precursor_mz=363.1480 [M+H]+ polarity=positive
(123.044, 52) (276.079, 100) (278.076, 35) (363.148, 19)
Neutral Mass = 362.1397
Formula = C19H23ClN2O3
Fragments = 276.079 C15H15ClNO2+, 123.044 C7H7O2+
Name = N-[2-(2-chlorophenyl)-2-(morpholin-4-yl)ethyl]-2,5-dimethylfuran-3-carboxamide
Smiles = O1CCN(C(CNC(=O)c2cc(C)oc2C)c2ccccc2Cl)CC1
Instrument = Bruker timsTOF Pro 2
Collision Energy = 20 eV
Ccs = 185.8
